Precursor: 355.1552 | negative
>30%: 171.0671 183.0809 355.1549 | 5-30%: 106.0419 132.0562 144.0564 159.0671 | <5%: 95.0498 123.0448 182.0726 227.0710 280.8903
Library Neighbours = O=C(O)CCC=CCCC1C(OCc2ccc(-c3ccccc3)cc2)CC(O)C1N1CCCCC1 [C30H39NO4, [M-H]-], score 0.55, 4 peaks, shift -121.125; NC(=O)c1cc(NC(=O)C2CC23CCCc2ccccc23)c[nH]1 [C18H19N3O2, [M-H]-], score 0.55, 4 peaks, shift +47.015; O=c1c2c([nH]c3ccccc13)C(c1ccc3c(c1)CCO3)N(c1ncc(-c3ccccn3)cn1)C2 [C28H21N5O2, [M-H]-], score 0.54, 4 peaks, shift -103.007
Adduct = [M-H]-
Candidate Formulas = C9H25ClN10OS (+0.8 ppm), C22H20N4O (-3.5 ppm), C16H33ClO2S2 (+4.0 ppm); 30 CHNOPSFCl formulas within 5 ppm
Formula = C22H20N4O
Fragments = 183.0809 C13H11O-, 171.0671 C9H7N4-, 159.0671 C8H7N4-, 144.0564 C8H6N3-
Smiles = Nc1ccc2ncnc(NCCc3ccc(Oc4ccccc4)cc3)c2c1
Instrument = Orbitrap ID-X
Collision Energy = NCE 20/30/60 merged
